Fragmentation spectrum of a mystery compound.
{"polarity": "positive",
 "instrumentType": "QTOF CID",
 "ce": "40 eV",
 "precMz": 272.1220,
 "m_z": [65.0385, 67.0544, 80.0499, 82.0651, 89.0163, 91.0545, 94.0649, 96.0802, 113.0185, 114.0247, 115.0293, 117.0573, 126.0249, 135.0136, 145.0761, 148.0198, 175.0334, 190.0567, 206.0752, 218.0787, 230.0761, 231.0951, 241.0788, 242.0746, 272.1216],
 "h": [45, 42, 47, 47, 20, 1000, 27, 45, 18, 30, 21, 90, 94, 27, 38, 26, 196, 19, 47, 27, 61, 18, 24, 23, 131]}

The [M+H-H2O]+ assignment implies a neutral mass of 272.1220 + 17.0033 = 289.1253 Da.
Candidates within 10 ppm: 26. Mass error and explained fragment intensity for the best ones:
C15H19N3OS +1.4 ppm, 96%
C12H20FN3O2S -2.6 ppm, 95%
C13H24NO2PS -4.3 ppm, 84%
C14H24ClNOS -4.9 ppm, 84%
Final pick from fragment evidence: C15H19N3OS, at +1.4 ppm, RDBE 8.
Taking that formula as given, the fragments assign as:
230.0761 C12H12N3S+, loss of C3H6
206.0752 C10H12N3S+, loss of C5H6
175.0334 C9H7N2S+, loss of C6H11N
126.0249 C5H6N2S+, loss of C10H12N
91.0545 C7H7+, loss of C8H11N3S; benzyl/tropylium
82.0651 C5H8N+, loss of C10H10N2S
80.0499 C5H6N+, loss of C10H12N2S
Matched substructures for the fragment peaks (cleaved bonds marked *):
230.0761 *C(*)CN(C)c1nnc(Cc2ccccc2)s1
206.0752 *N(C)c1nnc(Cc2ccccc2)s1
175.0334 *c1nnc(Cc2ccccc2)s1
91.0545 *Cc1ccccc1
What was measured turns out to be CN(CC(O)C1CC1)c1nnc(Cc2ccccc2)s1, i.e. C15H19N3OS.
